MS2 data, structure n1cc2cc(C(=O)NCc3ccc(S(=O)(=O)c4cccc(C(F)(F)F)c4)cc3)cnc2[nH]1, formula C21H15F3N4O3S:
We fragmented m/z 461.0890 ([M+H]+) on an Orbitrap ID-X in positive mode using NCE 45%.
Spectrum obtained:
over 30%: 192.993. 5 to 30%: 146.035	148.051	170.991. up to 5%: 136.050	164.998.
